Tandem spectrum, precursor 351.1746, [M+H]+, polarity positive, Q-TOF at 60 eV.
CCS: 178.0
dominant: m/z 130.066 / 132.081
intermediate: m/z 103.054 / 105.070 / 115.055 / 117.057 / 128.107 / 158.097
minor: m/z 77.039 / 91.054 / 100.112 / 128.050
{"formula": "C18H26N2O3S", "smiles": "CCS(=O)(=O)N1Cc2ccccc2CC1C(=O)N1CCCC(C)C1", "name": "2-(ethanesulfonyl)-3-(3-methylpiperidine-1-carbonyl)-1,2,3,4-tetrahydroisoquinoline"}
